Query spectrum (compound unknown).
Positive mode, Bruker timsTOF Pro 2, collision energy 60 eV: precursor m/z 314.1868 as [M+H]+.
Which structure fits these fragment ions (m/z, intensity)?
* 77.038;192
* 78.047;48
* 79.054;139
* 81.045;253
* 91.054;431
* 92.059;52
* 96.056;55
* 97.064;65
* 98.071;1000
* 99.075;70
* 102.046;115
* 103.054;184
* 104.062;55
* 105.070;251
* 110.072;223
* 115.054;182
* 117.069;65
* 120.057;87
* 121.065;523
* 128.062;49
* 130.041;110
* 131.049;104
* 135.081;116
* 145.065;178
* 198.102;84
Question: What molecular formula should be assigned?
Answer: C18H23N3O2
Question: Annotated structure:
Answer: COc1cccc(CCC(=O)Nc2c(C)cnn2CC2CC2)c1
